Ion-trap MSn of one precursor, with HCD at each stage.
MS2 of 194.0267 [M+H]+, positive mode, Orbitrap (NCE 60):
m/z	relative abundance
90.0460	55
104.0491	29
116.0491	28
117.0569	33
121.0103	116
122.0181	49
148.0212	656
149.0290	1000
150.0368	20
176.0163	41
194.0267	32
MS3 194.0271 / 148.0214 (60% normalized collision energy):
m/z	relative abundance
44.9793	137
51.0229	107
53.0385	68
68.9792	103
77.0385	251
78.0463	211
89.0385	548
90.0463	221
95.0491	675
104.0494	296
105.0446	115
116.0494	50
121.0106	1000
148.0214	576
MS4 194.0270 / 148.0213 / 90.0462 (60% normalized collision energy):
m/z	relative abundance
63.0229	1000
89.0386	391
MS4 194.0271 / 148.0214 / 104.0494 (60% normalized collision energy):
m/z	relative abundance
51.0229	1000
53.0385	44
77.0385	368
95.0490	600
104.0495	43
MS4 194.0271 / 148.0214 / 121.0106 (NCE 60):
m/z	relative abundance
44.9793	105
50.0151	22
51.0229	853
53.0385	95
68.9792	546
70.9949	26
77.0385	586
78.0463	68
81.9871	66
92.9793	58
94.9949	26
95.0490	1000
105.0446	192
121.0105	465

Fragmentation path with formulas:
C9H8NO2S+, minus CH2O2 gives C8H6NS+, minus CS gives C7H6N+
C9H8NO2S+, minus CH2O2 gives C8H6NS+, minus CHN gives C7H5S+
formula	C9H7NO2S
smiles	O=C(O)Cc1ccc2ncsc2c1
